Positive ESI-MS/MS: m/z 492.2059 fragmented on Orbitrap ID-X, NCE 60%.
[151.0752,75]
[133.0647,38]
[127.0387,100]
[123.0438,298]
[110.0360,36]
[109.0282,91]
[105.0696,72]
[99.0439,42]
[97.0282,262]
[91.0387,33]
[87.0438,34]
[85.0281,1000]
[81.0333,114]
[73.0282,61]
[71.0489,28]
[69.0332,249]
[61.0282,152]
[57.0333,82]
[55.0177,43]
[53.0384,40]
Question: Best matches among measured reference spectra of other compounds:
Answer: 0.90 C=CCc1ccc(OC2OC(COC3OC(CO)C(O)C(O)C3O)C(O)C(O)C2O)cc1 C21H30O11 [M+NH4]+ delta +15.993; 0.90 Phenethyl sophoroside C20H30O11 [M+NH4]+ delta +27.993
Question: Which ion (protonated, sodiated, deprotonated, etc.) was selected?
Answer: [M+NH4]+
Question: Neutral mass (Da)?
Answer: 474.1737
Question: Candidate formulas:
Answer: C18H33ClF5O4P (-0.9 ppm), C18H28ClFN8O2S (-1.6 ppm), C19H32F2O9S (-3.0 ppm), C21H30O12 (-3.5 ppm), C13H30F3N4O9P (+3.8 ppm); 152 CHNOPSFCl formulas within 5 ppm
Question: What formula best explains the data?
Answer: C21H30O12
Question: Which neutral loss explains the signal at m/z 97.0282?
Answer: C16H29NO10
Question: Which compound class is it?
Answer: Organic oxygen compounds > Organooxygen compounds > Carbohydrates and carbohydrate conjugates
Question: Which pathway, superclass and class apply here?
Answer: Shikimates and Phenylpropanoids / Phenylpropanoids (C6-C3) / Cinnamic acids and derivatives
Question: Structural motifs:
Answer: alcohol; glycoside; benzene ring
Question: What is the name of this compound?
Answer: 3,4-Dihydroxyallylbenzene 3,4-di-O-glucoside
Question: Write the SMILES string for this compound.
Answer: C=CCc1ccc(OC2OC(CO)C(O)C(O)C2O)c(OC2OC(CO)C(O)C(O)C2O)c1
Question: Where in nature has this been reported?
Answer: Piper retrofractum, Alpinia officinarum
